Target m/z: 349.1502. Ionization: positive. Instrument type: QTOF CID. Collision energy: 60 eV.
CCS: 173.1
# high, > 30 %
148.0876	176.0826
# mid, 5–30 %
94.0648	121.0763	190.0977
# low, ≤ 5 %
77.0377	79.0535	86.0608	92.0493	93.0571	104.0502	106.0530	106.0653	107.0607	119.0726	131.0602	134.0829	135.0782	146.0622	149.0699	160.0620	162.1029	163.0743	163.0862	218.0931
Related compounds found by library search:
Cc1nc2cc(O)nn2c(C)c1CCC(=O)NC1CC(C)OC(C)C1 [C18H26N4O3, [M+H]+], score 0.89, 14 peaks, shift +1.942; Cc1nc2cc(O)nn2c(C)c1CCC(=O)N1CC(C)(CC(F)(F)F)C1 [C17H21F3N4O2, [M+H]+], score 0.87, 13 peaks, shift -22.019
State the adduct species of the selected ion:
[M+H]+
Identify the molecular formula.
C16H20N4O5
Elemental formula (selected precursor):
C16H21N4O5+
Which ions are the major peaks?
190.0977 C10H12N3O+; 176.0826 C9H10N3O+; 162.1029 C9H12N3+; 148.0876 C8H10N3+; 131.0602 C8H7N2+; 94.0648 C6H8N+
Number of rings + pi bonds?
9
Structural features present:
carboxylic acid, amide, morpholine, pyrazole, pyrimidine
Proposed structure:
Cc1nc2cc(O)nn2c(C)c1CCC(=O)N1CCOC(C(=O)O)C1
